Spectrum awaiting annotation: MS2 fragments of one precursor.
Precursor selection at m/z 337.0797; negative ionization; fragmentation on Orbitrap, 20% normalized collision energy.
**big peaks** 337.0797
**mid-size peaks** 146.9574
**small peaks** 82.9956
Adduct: [M-H]-
Formula: C14H18N4O2S2
Smiles: Cc1nc(N2CCCC2)nc(C)c1NS(=O)(=O)c1cccs1
